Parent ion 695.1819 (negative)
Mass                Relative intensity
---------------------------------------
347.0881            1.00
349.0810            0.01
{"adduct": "[2M-H]-", "formula": "C17H17FN2O3S", "precursor_ion": "C34H33F2N4O6S2-", "instrument": "Bruker timsTOF Pro 2", "collision_energy": "20 eV", "ccs": "244.4"}
